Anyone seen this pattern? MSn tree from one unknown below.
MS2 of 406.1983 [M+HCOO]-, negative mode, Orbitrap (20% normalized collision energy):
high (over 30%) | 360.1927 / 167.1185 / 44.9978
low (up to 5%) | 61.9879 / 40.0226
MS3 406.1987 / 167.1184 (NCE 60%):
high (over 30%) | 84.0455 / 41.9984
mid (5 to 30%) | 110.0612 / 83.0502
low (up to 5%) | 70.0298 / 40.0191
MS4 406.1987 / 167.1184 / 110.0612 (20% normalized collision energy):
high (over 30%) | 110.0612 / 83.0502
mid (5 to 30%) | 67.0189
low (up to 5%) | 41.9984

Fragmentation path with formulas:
C20H28N3O6-, minus C11H13NO5 gives C9H15N2O-, minus C3H7N gives C6H8NO-
FORMULA: C19H27N3O4
SMILES: CCOc1cc(NC(=O)N2CCC(NC(=O)C3CC3)CC2)ccc1OC
